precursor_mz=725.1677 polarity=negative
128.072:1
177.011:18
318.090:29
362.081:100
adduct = [2M-H]-
formula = C18H18ClNO5
precursor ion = C36H35Cl2N2O10-
smiles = C(=O)(O)CN(C(=O)c1ccc(-c2ccccc2Cl)o1)C1CCOCC1
instrument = Bruker timsTOF Pro 2
collision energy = 20/40/60 eV combined
ccs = 253.4
